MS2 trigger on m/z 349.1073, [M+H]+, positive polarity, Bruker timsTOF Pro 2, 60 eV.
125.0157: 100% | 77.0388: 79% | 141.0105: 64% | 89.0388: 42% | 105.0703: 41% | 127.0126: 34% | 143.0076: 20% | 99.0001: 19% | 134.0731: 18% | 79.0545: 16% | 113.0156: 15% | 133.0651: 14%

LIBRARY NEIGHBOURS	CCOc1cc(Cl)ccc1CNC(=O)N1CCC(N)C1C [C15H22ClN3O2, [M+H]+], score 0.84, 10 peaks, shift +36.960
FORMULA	C16H17ClN4O3
PRECURSOR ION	C16H18ClN4O3+
FRAGMENTS	141.0105 C7H6ClO+; 125.0157 C7H6Cl+; 77.0388 C6H5+
SMILES	CCOc1cccc(Cl)c1Cn1cnc2c1c(=O)n(C)c(=O)n2C
